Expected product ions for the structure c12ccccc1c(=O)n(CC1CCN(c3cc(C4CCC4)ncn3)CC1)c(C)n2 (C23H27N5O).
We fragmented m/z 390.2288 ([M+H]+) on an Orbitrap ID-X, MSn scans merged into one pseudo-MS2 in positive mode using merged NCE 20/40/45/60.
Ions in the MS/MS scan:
69.0697 8
78.0337 15
134.0711 32
148.0867 8
174.1025 9
202.1337 98
230.1651 100
390.2283 31
